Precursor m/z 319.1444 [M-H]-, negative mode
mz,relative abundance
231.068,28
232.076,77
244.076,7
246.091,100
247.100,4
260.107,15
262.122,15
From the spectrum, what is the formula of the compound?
C20H20N2O2
Fragmentation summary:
262.122 C18H16NO-, 260.107 C18H14NO-, 246.091 C17H12NO-, 232.076 C16H10NO-, 231.068 C16H9NO-
Groups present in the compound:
lactam; methoxy; benzene ring; indole
Structure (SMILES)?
COc1cccc(-c2[nH]c3ccccc3c2C2CCC(=O)N2C)c1
Instrument:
Orbitrap ID-X
CE:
60% (normalized)
